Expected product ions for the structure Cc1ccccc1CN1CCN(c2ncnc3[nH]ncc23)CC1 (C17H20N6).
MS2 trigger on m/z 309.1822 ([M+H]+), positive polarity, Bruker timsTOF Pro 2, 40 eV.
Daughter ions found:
77.039 52 C6H5+
79.054 56 C6H7+
103.054 44 C8H7+
105.070 999 C8H9+
121.051 108 C5H5N4+
135.067 49
148.063 52 C6H6N5+
149.070 131 C6H7N5+
150.077 90 C6H8N5+
162.078 293 C7H8N5+
203.105 53 C9H11N6+
309.182 142 C17H21N6+
Ion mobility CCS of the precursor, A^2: 178.5
